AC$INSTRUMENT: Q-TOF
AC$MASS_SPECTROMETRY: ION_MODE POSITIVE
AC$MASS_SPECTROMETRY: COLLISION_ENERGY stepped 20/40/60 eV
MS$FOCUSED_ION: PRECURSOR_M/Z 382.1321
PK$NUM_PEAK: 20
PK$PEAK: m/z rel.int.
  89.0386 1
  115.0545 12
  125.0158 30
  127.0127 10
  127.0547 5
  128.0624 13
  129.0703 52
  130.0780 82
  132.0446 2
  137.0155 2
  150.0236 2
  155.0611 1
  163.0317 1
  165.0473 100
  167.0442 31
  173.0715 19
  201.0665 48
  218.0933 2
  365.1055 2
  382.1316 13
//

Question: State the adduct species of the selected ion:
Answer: [M+H]+
Question: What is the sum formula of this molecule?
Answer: C21H20ClN3O2
Question: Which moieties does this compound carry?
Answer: amide; benzene ring; pyrimidine; aryl chloride
Question: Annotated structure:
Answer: O=C(CCc1nc2ccccc2c(=O)[nH]1)NC(c1ccc(Cl)cc1)C1CC1
